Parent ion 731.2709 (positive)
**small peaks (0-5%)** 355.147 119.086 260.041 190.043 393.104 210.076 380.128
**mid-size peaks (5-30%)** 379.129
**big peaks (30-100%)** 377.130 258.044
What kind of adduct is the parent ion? [2M+Na]+
Formula: C20H22N2O2S
State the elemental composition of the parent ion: C40H44N4NaO4S2+
Peak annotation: 119.086 C9H11+
Rings/DBs: 11
Functional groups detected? benzene ring
Resolved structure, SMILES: Cc1ccc(CS(=O)Cc2noc(Cc3ccccc3C)n2)cc1C
Instrument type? Bruker timsTOF Pro 2
CE: stepped 20/40/60 eV
Collision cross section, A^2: 259.7
